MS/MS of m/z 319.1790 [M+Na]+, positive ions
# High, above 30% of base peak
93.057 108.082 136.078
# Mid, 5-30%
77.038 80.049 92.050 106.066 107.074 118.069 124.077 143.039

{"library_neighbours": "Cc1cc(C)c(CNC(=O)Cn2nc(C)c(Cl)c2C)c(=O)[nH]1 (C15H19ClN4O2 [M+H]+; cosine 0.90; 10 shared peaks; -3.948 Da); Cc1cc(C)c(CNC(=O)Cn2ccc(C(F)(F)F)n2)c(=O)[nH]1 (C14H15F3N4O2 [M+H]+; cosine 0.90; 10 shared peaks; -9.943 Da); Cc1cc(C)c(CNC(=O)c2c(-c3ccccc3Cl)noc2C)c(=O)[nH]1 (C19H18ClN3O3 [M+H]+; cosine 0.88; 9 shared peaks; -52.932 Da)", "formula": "C19H24N2O", "fragments": "143.039 C9H5NO+, 136.078 C8H10NO+, 108.082 C7H10N+, 107.074 C7H9N+, 106.066 C7H8N+, 93.057 C6H7N+, 92.050 C6H6N+, 77.038 C6H5+", "rdbe": "9", "groups": "amide; secondary amine; benzene ring", "smiles": "CCCC(=O)Nc1cccc(CNCc2ccc(C)cc2)c1", "instrument": "Bruker timsTOF Pro 2", "collision_energy": "60 eV", "ccs": "175.3"}
